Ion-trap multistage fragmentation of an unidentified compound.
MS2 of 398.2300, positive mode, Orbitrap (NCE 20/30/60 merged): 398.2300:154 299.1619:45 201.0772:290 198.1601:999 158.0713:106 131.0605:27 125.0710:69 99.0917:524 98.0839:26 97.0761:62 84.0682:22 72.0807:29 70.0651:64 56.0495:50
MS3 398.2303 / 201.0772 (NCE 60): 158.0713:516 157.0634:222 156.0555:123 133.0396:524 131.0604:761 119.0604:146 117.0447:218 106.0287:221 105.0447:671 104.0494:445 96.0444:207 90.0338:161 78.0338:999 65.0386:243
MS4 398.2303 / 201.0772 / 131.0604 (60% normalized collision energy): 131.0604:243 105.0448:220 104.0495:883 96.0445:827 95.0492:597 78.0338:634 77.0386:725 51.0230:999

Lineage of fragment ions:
C20H28N7O2+, minus C10H19N3O gives C10H9N4O+
adduct	[M+H]+
formula	C20H27N7O2
smiles	O=C(CN1CCN(C(=O)NCc2cccnc2-n2ccnc2)CC1)N1CCCC1
